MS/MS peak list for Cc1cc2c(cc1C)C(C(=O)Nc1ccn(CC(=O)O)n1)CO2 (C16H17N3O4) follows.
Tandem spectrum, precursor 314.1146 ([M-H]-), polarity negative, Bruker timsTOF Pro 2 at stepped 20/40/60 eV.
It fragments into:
ion 190.087: 999
ion 147.082: 433
ion 314.115: 202
ion 270.126: 158
ion 161.061: 95
ion 96.057: 51
